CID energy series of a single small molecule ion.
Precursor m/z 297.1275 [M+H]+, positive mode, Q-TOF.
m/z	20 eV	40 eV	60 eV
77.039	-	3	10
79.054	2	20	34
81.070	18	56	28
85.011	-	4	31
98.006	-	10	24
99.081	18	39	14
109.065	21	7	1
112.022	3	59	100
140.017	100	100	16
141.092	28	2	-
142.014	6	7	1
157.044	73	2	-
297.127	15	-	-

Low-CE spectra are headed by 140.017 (C6H6NOS+); high-CE spectra are headed by 112.022 (C5H6NS+).
formula: C14H20N2O3S
smiles: COC(=O)CC(C)(NC(=O)CCc1cscn1)C1CC1
name: methyl 3-cyclopropyl-3-[3-(1,3-thiazol-4-yl)propanamido]butanoate
